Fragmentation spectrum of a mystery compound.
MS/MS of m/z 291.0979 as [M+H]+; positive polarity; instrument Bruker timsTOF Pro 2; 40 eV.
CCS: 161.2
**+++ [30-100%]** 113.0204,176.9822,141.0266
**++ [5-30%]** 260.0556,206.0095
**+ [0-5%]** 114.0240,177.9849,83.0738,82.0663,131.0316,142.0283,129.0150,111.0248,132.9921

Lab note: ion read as [M+H]+, so M = 291.0979 - 1.0073 = 290.0906 Da.
Taking C12H16F2N2O2S from the 44 candidates at 10 ppm (+2.0 ppm error, RDBE 5).
Interpreting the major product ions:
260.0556 C11H12F2NO2S+, loss of methylamine (CH5N)
206.0095 C7H6F2NO2S+, loss of C5H11N
176.9822 C6H3F2O2S+, loss of C6H14N2
113.0204 C6H3F2+, loss of C6H14N2O2S
83.0738 C5H9N+, loss of C7H8F2NO2S
Substructures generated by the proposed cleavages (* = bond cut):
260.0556 *C1CCCN(S(=O)(=O)c2ccc(F)c(F)c2)C1
176.9822 *S(=O)(=O)c1ccc(F)c(F)c1
113.0204 *c1ccc(F)c(F)c1
83.0738 *C1CCCN(*)C1
Record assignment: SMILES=CNC1CCCN(S(=O)(=O)c2ccc(F)c(F)c2)C1; formula=C12H16F2N2O2S
